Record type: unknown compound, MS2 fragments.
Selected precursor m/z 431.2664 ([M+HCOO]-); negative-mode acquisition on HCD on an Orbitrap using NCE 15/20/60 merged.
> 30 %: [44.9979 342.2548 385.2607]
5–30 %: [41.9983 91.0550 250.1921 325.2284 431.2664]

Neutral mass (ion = [M+HCOO]-): 431.2664 - 44.9982 = 386.2682 Da.
Taking C22H34N4O2 from the 16 candidates at 5 ppm (+0.1 ppm error, RDBE 8).
Fragment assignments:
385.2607 C22H33N4O2-, loss of formic acid from the adduct (CH2O2)
342.2548 C21H32N3O-, loss of C2H3NO3
325.2284 C21H29N2O-, loss of C2H6N2O3
250.1921 C14H24N3O-, loss of C9H11NO3
91.0550 C7H7-, loss of C16H28N4O4
41.9983 CNO-, loss of C22H35N3O3; cyanate
This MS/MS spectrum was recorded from C1CC(N2CCC(C)CC2)CCC1NC(=O)C(Cc1ccccc1)NC(N)=O, which has the formula C22H34N4O2.
